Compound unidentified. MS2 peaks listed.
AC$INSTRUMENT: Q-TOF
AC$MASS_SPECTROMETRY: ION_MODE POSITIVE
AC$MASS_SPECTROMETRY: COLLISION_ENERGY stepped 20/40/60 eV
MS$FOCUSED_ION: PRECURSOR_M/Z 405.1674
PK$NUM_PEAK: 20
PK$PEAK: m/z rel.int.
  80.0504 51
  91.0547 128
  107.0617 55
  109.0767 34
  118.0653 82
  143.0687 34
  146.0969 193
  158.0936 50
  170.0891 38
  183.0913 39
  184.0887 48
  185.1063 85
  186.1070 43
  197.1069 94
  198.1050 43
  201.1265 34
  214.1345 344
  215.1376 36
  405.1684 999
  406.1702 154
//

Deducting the [M+H]+ adduct from the precursor gives 405.1674 - 1.0073 = 404.1601 Da.
Formula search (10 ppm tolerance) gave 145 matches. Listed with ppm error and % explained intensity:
C13H22ClFN10O2 +0.4 ppm, 90%
C12H22FN10O3P +0.8 ppm, 90%
C21H20N6O3 +1.1 ppm, 88%
C16H23F3N6OS -1.2 ppm, 90%
C18H21FN6O4 -1.8 ppm, 90%
Candidate C21H20N6O3 preferred (+1.1 ppm, RDBE 15); candidates such as C18H21FN6O4 achieve the same coverage only with more heteroatom kinds.
How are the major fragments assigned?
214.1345 C13H16N3+, loss of C8H5N3O3
198.1050 C12H12N3+, loss of C9H9N3O3
197.1069 C13H13N2+, loss of C8H8N4O3
184.0887 C11H10N3+, loss of C10H11N3O3
183.0913 C12H11N2+, loss of C9H10N4O3
109.0767 C6H9N2+, loss of C15H12N4O3
107.0617 C6H7N2+, loss of C15H14N4O3
91.0547 C7H7+, loss of C14H14N6O3
80.0504 C5H6N+, loss of C16H15N5O3
Cleaved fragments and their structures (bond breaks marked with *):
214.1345 *CNc1cnn(-c2ccccc2C)c1CC
198.1050 *Nc1cnn(-c2ccccc2C)c1CC
183.0913 *c1cnn(-c2ccccc2C)c1CC
91.0547 *c1ccccc1C
What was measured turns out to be CCc1c(NCc2nc(-c3ccc([N+](=O)[O-])cc3)no2)cnn1-c1ccccc1C, i.e. C21H20N6O3.
